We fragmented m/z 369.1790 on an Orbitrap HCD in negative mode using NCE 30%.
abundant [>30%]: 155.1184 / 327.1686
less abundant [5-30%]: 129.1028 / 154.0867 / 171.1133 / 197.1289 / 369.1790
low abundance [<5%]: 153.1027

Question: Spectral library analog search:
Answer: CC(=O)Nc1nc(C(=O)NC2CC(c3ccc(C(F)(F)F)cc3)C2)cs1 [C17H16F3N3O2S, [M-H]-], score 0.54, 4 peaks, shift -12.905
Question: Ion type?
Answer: [M-H]-
Question: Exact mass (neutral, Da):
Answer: 370.1868
Question: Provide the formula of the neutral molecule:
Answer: C19H25F3N2O2
Question: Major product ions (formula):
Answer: 327.1686 C17H22F3N2O-; 197.1289 C10H17N2O2-; 155.1184 C8H15N2O-
Question: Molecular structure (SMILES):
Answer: CCC(C)C(NC(C)=O)C(=O)NC1CC(c2ccc(C(F)(F)F)cc2)C1
